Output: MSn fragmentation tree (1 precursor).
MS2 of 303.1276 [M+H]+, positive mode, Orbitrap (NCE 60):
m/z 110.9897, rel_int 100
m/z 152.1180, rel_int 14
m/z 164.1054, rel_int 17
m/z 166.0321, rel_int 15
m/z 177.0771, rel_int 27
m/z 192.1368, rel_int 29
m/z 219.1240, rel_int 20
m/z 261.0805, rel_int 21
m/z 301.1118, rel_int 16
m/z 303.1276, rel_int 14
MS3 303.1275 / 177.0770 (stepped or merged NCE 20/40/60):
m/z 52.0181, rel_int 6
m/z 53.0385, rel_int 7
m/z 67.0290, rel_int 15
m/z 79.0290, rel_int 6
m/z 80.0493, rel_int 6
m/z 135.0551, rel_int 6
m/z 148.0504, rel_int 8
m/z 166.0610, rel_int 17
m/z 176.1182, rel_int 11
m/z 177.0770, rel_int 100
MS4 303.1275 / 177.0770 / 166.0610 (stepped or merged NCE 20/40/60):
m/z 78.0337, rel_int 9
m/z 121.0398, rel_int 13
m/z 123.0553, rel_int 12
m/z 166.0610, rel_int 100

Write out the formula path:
C15H19N4OS+, minus C7H10S gives C8H9N4O+
Q: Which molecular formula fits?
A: C15H18N4OS
Q: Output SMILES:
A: Cc1nc(N2CCCC2)nc(C)c1NC(=O)c1cccs1
